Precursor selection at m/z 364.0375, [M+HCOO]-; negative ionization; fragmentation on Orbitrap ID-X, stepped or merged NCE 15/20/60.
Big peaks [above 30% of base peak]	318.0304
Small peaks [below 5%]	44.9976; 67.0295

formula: C14H11Cl2N5
precursor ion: C15H12Cl2N5O2-
neutral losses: CH2O2 (formic acid from the adduct) to 318.0304
smiles: Clc1ccc(CNc2cc(-n3ccnc3)ncn2)c(Cl)c1
